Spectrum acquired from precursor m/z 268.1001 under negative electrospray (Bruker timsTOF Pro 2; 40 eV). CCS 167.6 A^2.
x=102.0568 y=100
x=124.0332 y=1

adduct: [M-H]-
neutral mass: 269.1063
formula: C13H16FNO4
fragments: 102.0568 C4H8NO2-
groups: carboxylic acid; amide; methoxy; benzene ring; aryl fluoride
smiles: CCC(NC(=O)Cc1ccc(OC)c(F)c1)C(=O)O
name: 2-[2-(3-fluoro-4-methoxyphenyl)acetamido]butanoic acid
